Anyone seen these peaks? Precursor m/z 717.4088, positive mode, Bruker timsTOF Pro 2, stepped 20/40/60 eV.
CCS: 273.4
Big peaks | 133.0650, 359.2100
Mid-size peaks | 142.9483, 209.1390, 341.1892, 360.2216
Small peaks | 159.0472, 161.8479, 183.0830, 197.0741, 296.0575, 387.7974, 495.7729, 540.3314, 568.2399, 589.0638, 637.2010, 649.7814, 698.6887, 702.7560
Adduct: [2M+H]+
Neutral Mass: 358.2005
Formula: C19H26N4O3
Fragments: 133.0650 C9H9O+
Smiles: Cc1cccc(C(=O)NCC2CC(c3nn(C)c(=O)n3C)CC2O)c1C
